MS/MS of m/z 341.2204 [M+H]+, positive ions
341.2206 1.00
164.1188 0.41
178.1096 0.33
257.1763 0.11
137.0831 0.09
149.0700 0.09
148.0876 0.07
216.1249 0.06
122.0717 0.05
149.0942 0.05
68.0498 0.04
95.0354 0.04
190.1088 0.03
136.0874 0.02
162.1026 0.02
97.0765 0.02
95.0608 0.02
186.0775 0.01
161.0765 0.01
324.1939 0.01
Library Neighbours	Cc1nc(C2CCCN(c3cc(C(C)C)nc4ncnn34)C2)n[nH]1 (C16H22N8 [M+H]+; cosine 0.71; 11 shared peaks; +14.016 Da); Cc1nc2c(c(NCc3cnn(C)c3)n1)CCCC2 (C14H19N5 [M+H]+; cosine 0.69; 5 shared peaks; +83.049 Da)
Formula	C17H24N8
Groups	pyrimidine
Smiles	CCCc1cc(NC2CCc3nc(C(C)C)nn3C2)n2ncnc2n1
Instrument	Bruker timsTOF Pro 2
Collision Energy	stepped 20/40/60 eV
Ccs	193.1
